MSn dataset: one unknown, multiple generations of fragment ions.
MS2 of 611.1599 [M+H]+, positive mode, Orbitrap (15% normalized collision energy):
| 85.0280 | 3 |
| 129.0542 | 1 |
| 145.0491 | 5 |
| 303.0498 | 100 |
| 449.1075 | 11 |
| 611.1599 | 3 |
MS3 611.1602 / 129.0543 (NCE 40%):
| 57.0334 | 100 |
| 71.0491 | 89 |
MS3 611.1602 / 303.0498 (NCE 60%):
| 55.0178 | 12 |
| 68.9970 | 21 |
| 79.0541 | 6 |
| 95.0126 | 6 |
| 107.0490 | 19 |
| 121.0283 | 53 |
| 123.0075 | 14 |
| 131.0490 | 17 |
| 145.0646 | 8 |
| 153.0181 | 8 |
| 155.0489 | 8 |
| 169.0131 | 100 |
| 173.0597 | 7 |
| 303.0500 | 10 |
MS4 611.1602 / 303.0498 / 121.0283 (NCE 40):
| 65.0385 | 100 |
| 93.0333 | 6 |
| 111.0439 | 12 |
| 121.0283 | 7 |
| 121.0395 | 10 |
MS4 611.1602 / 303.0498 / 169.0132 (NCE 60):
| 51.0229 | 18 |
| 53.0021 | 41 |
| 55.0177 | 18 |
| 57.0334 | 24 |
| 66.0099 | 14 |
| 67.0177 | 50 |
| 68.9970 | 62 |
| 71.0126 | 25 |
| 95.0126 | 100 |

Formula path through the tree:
C27H31O16+, minus C21H22O13 gives C6H9O3+
C27H31O16+, minus C12H20O9 gives C15H11O7+, minus C8H6O5 gives C7H5O2+
C27H31O16+, minus C12H20O9 gives C15H11O7+, minus C8H6O2 gives C7H5O5+
Which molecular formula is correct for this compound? C27H30O16. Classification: Phenylpropanoids and polyketides / Flavonoids. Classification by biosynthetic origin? Shikimates and Phenylpropanoids; Flavonoids. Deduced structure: C1(CO)OC(OC2C(O)C(C)OC(Oc3cc(O)c4c(=O)c(O)c(-c5ccc(O)cc5)oc4c3O)C2O)C(O)C(O)C1O. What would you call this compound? Rhodiosin.
